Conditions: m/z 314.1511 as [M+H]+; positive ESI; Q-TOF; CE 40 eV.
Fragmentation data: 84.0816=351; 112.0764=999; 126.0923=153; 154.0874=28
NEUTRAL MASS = 313.1426
FORMULA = C17H19N3O3
SMILES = C1C(c2nc(-c3ccc4c(c3)CCO4)no2)CCCN1C(C)=O
